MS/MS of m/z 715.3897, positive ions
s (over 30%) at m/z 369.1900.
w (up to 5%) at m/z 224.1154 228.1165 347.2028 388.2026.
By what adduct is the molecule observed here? [2M+Na]+
Formula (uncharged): C18H26N4O3
Functional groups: alcohol; methoxy; urea; benzene ring; pyrazole
Structural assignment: COCCC(CO)NC(=O)Nc1cc(-c2ccccc2)nn1C(C)C
Instrument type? Bruker timsTOF Pro 2
Energy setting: 40 eV
CCS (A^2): 270.2
